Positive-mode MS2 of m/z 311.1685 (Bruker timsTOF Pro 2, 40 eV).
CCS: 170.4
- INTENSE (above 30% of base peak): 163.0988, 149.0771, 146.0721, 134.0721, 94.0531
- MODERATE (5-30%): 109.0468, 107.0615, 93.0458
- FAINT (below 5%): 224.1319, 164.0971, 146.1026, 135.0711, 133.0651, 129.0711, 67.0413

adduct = [M+H]+
formula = C18H19FN4
smiles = Fc1ccc2c(c1)CCCC2NCCc1nnc2ccccn12
